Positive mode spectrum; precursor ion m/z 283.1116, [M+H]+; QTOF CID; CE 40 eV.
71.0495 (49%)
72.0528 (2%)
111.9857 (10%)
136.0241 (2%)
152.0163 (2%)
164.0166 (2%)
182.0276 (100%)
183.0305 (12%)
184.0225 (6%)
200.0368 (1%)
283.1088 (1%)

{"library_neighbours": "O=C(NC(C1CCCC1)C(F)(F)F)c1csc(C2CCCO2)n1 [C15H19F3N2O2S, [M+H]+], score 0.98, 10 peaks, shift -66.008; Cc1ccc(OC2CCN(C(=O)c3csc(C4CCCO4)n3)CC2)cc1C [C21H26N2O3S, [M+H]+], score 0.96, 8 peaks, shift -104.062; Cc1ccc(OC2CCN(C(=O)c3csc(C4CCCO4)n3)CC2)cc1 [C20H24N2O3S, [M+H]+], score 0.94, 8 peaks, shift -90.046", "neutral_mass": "282.1038", "formula": "C13H18N2O3S", "fragments": "182.0276 C8H8NO2S+; 111.9857 C4H2NOS+; 71.0495 C4H7O+", "smiles": "C1(c2nc(C(=O)N3CCC(OC)C3)cs2)CCCO1"}
